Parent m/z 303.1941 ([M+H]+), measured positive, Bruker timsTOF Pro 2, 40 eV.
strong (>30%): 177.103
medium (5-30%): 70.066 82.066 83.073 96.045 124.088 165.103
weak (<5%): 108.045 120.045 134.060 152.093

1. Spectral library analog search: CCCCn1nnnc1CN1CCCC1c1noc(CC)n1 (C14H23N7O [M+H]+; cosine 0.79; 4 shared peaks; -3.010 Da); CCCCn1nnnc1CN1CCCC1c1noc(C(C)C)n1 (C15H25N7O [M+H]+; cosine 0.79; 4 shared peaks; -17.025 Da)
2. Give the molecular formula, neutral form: C15H22N6O
3. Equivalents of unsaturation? 8
4. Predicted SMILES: CC(C)(C)n1nnnc1CN1CCC(Oc2cccnc2)C1
